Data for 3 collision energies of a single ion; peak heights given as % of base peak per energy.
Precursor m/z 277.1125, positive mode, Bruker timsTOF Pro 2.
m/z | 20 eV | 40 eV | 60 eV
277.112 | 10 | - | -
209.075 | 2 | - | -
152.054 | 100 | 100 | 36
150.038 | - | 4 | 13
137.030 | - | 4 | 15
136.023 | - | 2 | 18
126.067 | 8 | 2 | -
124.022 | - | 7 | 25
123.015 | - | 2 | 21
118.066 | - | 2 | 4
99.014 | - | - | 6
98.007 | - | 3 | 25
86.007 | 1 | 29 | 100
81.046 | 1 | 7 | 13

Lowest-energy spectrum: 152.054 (C8H10NS+) on top. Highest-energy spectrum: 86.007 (C3H4NS+) on top.
{"adduct": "[M+H]+", "formula": "C13H16N4OS", "smiles": "C(=O)(Cn1cccn1)NC1(c2nccs2)CCCC1"}
